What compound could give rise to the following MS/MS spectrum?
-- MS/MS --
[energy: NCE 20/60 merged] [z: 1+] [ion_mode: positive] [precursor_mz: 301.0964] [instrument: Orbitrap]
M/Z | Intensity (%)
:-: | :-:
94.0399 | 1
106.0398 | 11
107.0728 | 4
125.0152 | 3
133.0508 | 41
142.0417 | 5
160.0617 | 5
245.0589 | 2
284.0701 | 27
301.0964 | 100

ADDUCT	[M+H]+
NEUTRAL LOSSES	H3N (ammonia) to 284.0701
FORMULA	C14H13ClN6
SMILES	CNc1nc(Nc2ccc(C)c(Cl)c2)c2nccnc2n1
